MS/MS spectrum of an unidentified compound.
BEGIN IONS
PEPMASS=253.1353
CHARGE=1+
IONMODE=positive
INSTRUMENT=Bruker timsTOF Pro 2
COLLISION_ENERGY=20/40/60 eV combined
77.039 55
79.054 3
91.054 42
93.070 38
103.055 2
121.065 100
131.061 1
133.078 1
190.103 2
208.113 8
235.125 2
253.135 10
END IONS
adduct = [M+H]+
neutral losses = CH3NO (formamide (or NH3 + CO)) to 208.113
formula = C13H17FN2O2
smiles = NC(=O)C1CC(F)CN1Cc1ccc(CO)cc1
